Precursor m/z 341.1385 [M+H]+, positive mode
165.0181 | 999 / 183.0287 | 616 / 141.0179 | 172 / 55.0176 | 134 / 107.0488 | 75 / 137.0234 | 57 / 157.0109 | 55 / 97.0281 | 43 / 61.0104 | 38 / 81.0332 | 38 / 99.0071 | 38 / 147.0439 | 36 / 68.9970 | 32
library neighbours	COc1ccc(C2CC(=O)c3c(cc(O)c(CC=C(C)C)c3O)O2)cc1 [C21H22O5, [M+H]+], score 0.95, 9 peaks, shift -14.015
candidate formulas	C11H22FN4O5P (+0.1 ppm), C20H20O5 (+0.4 ppm), C11H14F2N10O (-2.3 ppm), C12H24N2O7S (+2.4 ppm); 31 CHNOPSFCl formulas within 5 ppm
formula	C20H20O5
fragments	165.0181 C8H5O4+, 107.0488 C7H7O+, 55.0176 C3H3O+
class	Phenylpropanoids and polyketides > Flavonoids
smiles	CC(C)=CCc1c(O)cc(O)c2c1OC(c1ccc(O)cc1)CC2=O
name	8-Prenylnaringenin
reported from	Humulus lupulus, Sophora tomentosa, Sophora flavescens, Sophora alopecuroides and others
instrument	Orbitrap ID-X
collision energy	60% (normalized)
